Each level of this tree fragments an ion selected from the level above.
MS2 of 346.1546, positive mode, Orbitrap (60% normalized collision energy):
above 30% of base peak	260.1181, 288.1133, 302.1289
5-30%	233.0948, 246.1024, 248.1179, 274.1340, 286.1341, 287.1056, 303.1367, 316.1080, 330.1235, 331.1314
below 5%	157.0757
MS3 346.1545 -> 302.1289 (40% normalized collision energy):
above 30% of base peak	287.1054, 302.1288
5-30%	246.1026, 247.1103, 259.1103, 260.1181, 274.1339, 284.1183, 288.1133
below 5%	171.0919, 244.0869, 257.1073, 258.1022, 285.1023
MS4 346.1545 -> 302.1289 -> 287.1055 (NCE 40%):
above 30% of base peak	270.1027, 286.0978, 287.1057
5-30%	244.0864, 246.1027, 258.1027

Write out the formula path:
C21H20N3O2+ -(C2H4O)-> C19H16N3O+ -(CH3)-> C18H13N3O+
- Adduct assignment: [M+H]+
- Neutral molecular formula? C21H19N3O2
- Propose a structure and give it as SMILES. CCc1c(-c2ccccc2)nc(N)c(C#N)c1-c1ccc(O)c(OC)c1
